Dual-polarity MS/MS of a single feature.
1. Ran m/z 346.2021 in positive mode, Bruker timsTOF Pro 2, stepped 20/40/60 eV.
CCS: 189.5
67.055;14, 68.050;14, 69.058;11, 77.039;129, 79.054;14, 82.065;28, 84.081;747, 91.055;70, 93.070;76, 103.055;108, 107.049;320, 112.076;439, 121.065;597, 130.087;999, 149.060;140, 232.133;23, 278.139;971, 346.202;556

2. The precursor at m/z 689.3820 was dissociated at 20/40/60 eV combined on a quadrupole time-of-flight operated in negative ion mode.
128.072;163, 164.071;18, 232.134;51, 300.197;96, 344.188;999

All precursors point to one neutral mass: 345.1948 from 346.2021 as [M+H]+, 345.1946 from 689.3820 as [2M-H]-.
What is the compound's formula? C20H27NO4. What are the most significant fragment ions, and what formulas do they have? from the [M+H]+ precursor, 278.139 C15H20NO4+, 130.087 C6H12NO2+, 121.065 C8H9O+, 112.076 C6H10NO+, 84.081 C5H10N+. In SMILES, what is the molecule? C(=O)(O)C1(C)CCN(C(=O)CCc2cccc(OC3CCCC3)c2)C1.
